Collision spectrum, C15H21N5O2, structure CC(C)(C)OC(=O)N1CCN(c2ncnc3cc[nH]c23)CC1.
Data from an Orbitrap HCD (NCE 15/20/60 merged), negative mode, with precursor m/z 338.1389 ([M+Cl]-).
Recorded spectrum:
strong (>30%): 202.110 302.162
medium (5-30%): 41.998
weak (<5%): 338.139
